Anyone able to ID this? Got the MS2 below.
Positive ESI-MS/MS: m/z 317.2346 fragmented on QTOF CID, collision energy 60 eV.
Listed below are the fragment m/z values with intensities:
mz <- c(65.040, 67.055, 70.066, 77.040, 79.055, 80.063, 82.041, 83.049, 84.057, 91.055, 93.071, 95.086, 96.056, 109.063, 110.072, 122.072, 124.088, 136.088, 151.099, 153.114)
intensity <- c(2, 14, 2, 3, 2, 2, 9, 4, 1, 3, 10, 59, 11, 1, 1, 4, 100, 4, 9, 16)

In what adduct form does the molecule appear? [M+H]+. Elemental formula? C18H28N4O. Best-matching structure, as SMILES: CC(C)n1cnnc1C1CCCN(C(=O)C2(C)CC=CCC2)C1.
